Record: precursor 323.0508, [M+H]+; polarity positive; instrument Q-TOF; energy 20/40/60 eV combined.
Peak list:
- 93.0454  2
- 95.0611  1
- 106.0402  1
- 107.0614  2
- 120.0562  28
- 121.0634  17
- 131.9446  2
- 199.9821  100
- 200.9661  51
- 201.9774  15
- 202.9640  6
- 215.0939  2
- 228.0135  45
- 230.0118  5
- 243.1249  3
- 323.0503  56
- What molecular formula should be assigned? C13H15BrN4O
- Annotated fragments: 243.1249 C13H15N4O+; 228.0135 C8H11BrN3+; 200.9661 C6H6BrN2O+; 199.9821 C6H7BrN3+
- Propose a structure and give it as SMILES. CCN(C(=O)c1nn(C)c(C)c1Br)c1cccnc1
- Name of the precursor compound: 4-bromo-N-ethyl-1,5-dimethyl-N-(pyridin-3-yl)-1H-pyrazole-3-carboxamide
